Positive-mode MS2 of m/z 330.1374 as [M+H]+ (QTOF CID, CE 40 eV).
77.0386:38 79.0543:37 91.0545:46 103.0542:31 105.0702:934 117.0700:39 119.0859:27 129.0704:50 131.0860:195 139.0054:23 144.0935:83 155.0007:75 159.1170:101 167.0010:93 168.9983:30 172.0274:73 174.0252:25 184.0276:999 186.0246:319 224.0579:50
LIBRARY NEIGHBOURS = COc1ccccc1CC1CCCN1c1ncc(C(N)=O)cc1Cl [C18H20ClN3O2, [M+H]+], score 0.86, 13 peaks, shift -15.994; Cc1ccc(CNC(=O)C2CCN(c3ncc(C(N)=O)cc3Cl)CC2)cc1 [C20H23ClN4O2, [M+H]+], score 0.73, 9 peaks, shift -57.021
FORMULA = C18H20ClN3O
PRECURSOR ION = C18H21ClN3O+
FRAGMENTS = 184.0276 C7H7ClN3O+; 172.0274 C6H7ClN3O+; 167.0010 C7H4ClN2O+; 159.1170 C12H15+; 155.0007 C6H4ClN2O+; 144.0935 C11H12+; 131.0860 C10H11+; 105.0702 C8H9+
SMILES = Cc1ccc(CC2CCCN2c2ncc(C(N)=O)cc2Cl)cc1
